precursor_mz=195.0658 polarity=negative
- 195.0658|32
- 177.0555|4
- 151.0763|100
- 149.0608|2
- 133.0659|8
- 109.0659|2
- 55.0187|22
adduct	[M-H]-
neutral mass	196.0736
candidate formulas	C5H13ClN4O2 (+1.9 ppm), C10H12O4 (-2.5 ppm), C11H13FS (+4.5 ppm); 4 CHNOPSFCl formulas within 5 ppm
formula	C10H12O4
precursor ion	C10H11O4-
fragments	177.0555 C10H9O3-; 151.0763 C9H11O2-; 133.0659 C9H9O-
class	Benzoic acids and derivatives
np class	Shikimates and Phenylpropanoids > Phenolic acids (C6-C1)
name	2,4-dihydroxy-3,5,6-trimethylbenzoic acid
smiles	Cc1c(C)c(C(=O)O)c(O)c(C)c1O
instrument	Orbitrap ID-X, MSn scans merged into one pseudo-MS2
collision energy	NCE 20/30/40/60 merged
